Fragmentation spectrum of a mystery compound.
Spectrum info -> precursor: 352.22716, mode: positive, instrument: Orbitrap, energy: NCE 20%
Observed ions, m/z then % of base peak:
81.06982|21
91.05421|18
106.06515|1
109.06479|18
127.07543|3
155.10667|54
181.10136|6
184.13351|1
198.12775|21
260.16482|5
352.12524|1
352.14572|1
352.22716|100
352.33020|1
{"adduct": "[M+H]+", "formula": "C23H29NO2", "smiles": "CCOC(=O)C1CCC(N(Cc2ccccc2)Cc2ccccc2)CC1", "name": "ethyl 4-(dibenzylamino)cyclohexanecarboxylate"}
